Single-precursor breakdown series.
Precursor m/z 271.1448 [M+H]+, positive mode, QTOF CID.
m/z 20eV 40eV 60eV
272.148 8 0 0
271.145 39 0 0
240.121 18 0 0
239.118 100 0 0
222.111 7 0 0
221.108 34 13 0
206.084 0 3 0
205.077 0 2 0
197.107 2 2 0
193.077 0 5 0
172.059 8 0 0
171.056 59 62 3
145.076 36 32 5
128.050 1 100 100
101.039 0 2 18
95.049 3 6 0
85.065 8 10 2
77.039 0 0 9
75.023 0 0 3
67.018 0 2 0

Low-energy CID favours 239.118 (C15H15N2O+), whereas high-energy CID favours 128.050 (C9H6N+).
fragments: 239.118 C15H15N2O+, 221.108 C15H13N2+, 171.056 C10H7N2O+, 145.076 C9H9N2+, 128.050 C9H6N+
formula: C16H18N2O2
smiles: c12ccccc1cc(NC(=O)CC1(OC)CCC1)nc2
